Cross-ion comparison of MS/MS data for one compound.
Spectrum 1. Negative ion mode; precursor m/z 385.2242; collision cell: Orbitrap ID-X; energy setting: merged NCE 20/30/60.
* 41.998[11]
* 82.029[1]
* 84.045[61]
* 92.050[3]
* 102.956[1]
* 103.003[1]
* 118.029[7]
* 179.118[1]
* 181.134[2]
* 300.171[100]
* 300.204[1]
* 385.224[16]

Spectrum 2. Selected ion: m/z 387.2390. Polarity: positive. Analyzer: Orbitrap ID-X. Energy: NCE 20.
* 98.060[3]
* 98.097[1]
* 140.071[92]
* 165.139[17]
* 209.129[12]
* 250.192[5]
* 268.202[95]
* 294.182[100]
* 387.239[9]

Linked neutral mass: 386.2315 from 385.2242 as [M-H]-; 386.2317 from 387.2390 as [M+H]+
Molecular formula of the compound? C21H30N4O3
Fragment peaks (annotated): from the [M-H]- precursor, 300.171 C17H22N3O2-, 118.029 C7H4NO-, 92.050 C6H6N-, 84.045 C4H6NO-, 41.998 CNO-
Report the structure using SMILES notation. C(CC(=O)N(C)CC1CCN(C(=O)Nc2ccccc2)CC1)N1CCCC1=O
